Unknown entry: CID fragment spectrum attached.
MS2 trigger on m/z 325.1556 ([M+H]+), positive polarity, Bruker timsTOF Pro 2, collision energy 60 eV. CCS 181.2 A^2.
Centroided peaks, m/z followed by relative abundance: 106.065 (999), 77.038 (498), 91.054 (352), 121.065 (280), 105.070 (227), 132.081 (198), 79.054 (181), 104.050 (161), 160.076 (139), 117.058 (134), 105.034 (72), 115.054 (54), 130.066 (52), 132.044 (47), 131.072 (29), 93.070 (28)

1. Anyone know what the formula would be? C19H20N2O3
2. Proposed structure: COC(C(=O)NC1CCN(c2ccccc2)C1=O)c1ccccc1
